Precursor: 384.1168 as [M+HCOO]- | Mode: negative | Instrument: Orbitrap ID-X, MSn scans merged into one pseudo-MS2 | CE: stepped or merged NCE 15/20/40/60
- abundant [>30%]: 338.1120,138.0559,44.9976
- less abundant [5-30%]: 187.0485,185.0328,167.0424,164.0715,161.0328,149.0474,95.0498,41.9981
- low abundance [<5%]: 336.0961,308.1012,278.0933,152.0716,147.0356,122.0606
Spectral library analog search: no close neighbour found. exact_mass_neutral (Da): 339.1195. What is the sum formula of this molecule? C16H16F3N3O2. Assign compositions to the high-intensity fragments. 338.1120 C16H15F3N3O2-; 164.0715 C9H10NO2-; 138.0559 C7H8NO2-. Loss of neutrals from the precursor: CH2O2 (formic acid from the adduct) to 338.1120. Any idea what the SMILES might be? Cc1cc(C(=O)NC2CN(c3cc(C(F)(F)F)ccn3)C2)c(C)o1.
